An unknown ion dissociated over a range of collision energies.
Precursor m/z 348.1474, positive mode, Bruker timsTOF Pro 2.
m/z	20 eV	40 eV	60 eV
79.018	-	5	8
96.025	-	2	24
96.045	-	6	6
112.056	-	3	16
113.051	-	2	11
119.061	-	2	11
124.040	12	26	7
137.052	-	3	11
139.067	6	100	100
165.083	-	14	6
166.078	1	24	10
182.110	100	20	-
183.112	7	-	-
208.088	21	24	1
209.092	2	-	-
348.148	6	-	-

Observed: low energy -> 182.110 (C9H13FN3+) base peak; high energy -> 139.067 (C7H8FN2+) base peak.
Question: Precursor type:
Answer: [M+H]+
Question: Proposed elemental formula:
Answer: C16H18FN5O3
Question: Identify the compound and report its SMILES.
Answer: NC(=O)c1ccc(CNC(=O)N2CCN(c3ncccc3F)CC2)o1
